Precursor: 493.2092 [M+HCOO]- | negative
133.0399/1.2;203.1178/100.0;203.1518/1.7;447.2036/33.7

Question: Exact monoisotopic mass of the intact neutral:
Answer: 448.2111
Question: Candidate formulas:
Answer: C25H28N4O4 (-0.1 ppm), C17H30ClFN8O3 (-0.8 ppm), C15H34FN4O8P (+2.6 ppm), C13H31F3N10S2 (-3.7 ppm), C19H33ClN4O6 (+4.8 ppm); 82 CHNOPSFCl formulas within 5 ppm
Question: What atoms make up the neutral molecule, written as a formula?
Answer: C25H28N4O4
Question: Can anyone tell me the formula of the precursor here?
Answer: C26H29N4O6-
Question: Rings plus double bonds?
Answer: 14
Question: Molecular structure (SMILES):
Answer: COc1ccccc1-c1noc(CCCC(=O)Nc2ccc(C(=O)N3CCCCC3)cc2)n1
Question: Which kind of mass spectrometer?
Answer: Orbitrap ID-X
Question: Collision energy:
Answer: NCE 15/20/60 merged
